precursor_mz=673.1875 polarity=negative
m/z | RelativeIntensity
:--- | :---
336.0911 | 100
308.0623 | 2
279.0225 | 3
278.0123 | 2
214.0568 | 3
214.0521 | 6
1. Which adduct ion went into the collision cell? [2M-H]-
2. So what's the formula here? C16H19NO5S
3. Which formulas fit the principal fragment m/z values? 336.0911 C16H18NO5S-
4. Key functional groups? phenol; aniline nitrogen; sulfonamide; benzene ring
5. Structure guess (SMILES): CCOc1ccc(OCC)c(S(=O)(=O)Nc2cccc(O)c2)c1
6. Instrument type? Bruker timsTOF Pro 2
7. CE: stepped 20/40/60 eV
8. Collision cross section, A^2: 239.0
